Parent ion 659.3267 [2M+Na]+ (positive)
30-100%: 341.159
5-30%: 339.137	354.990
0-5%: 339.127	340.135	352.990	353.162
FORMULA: C16H22N4O3
FRAGMENTS: 341.159 C16H22N4NaO3+
INSTRUMENT: Bruker timsTOF Pro 2
COLLISION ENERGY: 20 eV
CCS: 243.6
